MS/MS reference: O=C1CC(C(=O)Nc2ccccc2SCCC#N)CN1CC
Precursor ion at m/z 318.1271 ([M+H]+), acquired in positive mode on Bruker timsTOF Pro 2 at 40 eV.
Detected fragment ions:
pico 84.045 intens. 100, pico 84.082 intens. 3, pico 93.058 intens. 6, pico 112.040 intens. 4, pico 112.077 intens. 88, pico 126.038 intens. 7, pico 140.073 intens. 3, pico 162.037 intens. 7, pico 179.064 intens. 5, pico 190.033 intens. 5, pico 208.044 intens. 4
CCS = 167.8
